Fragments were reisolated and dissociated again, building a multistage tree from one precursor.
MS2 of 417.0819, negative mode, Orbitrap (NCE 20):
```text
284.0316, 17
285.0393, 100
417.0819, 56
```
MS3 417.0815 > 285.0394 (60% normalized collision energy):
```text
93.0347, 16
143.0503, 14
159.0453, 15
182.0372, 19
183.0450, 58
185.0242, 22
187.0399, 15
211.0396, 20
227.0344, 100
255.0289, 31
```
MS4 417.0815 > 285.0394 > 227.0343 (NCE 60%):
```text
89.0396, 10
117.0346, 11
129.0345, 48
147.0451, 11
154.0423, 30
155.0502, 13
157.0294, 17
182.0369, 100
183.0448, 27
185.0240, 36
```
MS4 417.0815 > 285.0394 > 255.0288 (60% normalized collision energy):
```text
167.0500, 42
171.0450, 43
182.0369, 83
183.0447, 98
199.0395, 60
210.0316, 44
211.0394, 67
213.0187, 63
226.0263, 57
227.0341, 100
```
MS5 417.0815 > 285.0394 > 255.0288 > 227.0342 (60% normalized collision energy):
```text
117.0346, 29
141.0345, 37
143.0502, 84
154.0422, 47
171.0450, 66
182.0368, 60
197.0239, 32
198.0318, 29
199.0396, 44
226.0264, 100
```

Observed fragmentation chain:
C20H17O10- -(C5H8O4)-> C15H9O6- -(C2H2O2)-> C13H7O4-
C20H17O10- -(C5H8O4)-> C15H9O6- -(CH2O)-> C14H7O5- -(CO)-> C13H7O4-
Adduct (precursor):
[M-H]-
Formula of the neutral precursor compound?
C20H18O10
So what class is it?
Flavonoids / Flavonoid glycosides
Annotated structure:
O=c1c(OC2OC(CO)C(O)C2O)c(-c2ccc(O)cc2)oc2cc(O)cc(O)c12
Which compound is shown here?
Juglanin
